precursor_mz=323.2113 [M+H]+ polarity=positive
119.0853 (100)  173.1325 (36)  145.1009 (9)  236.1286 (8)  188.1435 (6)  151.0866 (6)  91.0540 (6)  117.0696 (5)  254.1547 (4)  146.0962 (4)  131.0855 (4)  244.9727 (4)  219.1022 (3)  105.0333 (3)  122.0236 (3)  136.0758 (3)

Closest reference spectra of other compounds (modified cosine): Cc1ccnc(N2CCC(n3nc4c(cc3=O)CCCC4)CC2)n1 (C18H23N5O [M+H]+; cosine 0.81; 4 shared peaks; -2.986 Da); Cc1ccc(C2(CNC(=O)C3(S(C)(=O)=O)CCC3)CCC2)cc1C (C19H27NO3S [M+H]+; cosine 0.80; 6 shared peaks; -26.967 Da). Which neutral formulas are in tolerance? C11H24F2N8O (-0.3 ppm), C21H26N2O (-1.5 ppm), C13H28ClFN6 (-2.4 ppm), C14H23FN8 (+3.3 ppm); 6 CHNOPSFCl formulas within 5 ppm. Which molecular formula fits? C21H26N2O. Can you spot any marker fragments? 91.0540 = benzyl/tropylium. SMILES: CCc1ccc(CC(C)(C)C=NNC(=O)Cc2ccccc2)cc1. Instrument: Orbitrap ID-X. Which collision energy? 30% (normalized).
